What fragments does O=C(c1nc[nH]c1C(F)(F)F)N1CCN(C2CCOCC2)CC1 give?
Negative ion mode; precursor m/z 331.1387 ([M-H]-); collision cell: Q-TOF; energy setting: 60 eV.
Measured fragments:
strong (>30%): 106.999 134.010 [C4HF3N2-] 135.017 [C4H2F3N2-] 148.025
medium (5-30%): 138.011 [C5HFN3O-] 162.004 [C5HF3N2O-] 205.052 245.065 [C9H8F3N4O-]
Collision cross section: 177.9
